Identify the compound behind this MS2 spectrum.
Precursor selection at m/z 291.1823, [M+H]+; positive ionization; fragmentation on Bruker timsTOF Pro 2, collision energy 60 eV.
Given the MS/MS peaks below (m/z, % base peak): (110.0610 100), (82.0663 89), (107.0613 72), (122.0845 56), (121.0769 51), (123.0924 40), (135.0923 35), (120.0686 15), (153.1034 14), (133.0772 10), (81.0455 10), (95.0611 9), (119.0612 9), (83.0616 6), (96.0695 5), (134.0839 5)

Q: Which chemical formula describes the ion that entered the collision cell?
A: C15H23N4O2+
Q: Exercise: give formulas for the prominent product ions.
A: 110.0610 C6H8NO+; 107.0613 C6H7N2+; 82.0663 C5H8N+
Q: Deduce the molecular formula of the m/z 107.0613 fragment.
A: C6H7N2+
Q: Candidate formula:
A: C15H22N4O2
Q: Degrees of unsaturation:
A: 7
Q: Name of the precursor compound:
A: [(2-ethyl-1,3-oxazol-5-yl)methyl]({[(2R,3S)-2-(1-methyl-1H-imidazol-2-yl)oxolan-3-yl]methyl})amine
Q: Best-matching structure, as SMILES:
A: CCc1ncc(CNCC2CCOC2c2nccn2C)o1
